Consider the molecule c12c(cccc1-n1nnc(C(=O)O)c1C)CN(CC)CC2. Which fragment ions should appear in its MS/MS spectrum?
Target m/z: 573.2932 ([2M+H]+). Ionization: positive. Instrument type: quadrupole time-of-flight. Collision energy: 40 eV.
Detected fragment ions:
[158.097,999]
[243.162,239]
[287.150,59]
[172.114,57]
[143.074,26]
[213.139,25]
[215.154,25]
